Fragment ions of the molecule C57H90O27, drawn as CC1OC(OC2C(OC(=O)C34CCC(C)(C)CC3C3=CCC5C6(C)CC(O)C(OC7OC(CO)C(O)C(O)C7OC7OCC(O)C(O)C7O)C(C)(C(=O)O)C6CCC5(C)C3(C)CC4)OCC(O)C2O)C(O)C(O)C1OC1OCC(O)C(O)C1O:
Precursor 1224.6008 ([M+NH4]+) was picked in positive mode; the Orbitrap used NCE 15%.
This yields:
strong (>30%): 279.1077 [C11H19O8+]
medium (5-30%): 97.0281 [C5H5O2+] 111.0438 115.0390 [C5H7O3+] 225.0764 243.0862 [C11H15O6+] 261.0966 [C11H17O7+] 265.0919 [C10H17O8+] 375.1328 411.1506 [C16H27O12+] 457.3310 503.3355
